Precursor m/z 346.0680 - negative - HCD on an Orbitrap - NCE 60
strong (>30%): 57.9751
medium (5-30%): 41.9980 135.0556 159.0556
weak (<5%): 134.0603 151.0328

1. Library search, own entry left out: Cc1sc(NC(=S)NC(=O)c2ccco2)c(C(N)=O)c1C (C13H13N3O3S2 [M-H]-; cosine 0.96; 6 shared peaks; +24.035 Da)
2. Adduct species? [M-H]-
3. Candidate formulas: C7H14F5N3O7 (+0.2 ppm), C13H15F2N3O4S (+0.4 ppm), C16H17N3O2S2 (-2.7 ppm), C12H14FN3O8 (-3.5 ppm); 47 CHNOPSFCl formulas within 5 ppm
4. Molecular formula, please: C16H17N3O2S2
5. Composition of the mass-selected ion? C16H16N3O2S2-
6. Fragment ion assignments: 151.0328 C7H7N2S-; 134.0603 C8H8NO-; 57.9751 CNS-; 41.9980 CNO-
7. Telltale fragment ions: 41.9980 = cyanate
8. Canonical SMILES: Cc1ccccc1C(=O)NC(=S)Nc1sc(C)c(C)c1C(N)=O
9. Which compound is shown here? 4,5-dimethyl-2-({[(2-methylbenzoyl)amino]carbothioyl}amino)-3-thiophenecarboxamide
